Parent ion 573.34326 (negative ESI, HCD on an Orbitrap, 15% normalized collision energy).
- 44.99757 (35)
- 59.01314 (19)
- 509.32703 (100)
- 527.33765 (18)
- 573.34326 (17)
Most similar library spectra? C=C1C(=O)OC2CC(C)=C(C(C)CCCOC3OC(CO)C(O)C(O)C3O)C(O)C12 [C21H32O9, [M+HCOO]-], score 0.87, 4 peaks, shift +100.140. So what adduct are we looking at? [M+HCOO]-. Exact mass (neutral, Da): 528.3451. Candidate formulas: C32H48O6 (-0.1 ppm), C29H40N10 (+2.5 ppm), C23H53N4O5PS (-4.5 ppm), C36H48OS (+4.7 ppm), C19H46FN10O4P (+4.8 ppm); 66 CHNOPSFCl formulas within 5 ppm. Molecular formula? C32H48O6. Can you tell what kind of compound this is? Lipids and lipid-like molecules > Prenol lipids. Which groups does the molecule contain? ester, ketone, alcohol, epoxide, steroid-type tetracycle. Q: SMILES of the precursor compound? CC(=O)OC(CC(C)C1=C2CC(O)C3C4(C)CCC(=O)C(C)(C)C4CCC3(C)C2(C)CC1=O)C1OC1(C)C. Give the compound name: Alisol C monoacetate. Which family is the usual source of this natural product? Alismataceae.
